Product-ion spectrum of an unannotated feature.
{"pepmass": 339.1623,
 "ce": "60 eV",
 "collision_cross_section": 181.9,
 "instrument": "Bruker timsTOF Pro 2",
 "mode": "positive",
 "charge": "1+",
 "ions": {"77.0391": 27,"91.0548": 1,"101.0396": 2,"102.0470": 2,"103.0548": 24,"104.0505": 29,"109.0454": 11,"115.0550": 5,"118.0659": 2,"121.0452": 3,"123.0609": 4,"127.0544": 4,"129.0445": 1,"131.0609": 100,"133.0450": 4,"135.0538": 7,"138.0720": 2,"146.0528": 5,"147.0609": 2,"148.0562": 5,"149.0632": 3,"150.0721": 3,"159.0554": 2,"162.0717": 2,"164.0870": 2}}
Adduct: [M+H]+
Neutral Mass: 338.1543
Fragments: 148.0562 C9H7FN+, 146.0528 C10H7F+, 133.0450 C9H6F+, 131.0609 C8H7N2+, 109.0454 C7H6F+
Formula: C19H19FN4O
Groups: amide; secondary amine; benzene ring; piperazine; pyrazole; aryl fluoride
Smiles: O=C(Cn1cc2ccccc2n1)N1CCNCC1c1cccc(F)c1
Name: 1-[2-(3-fluorophenyl)piperazin-1-yl]-2-(2H-indazol-2-yl)ethan-1-one
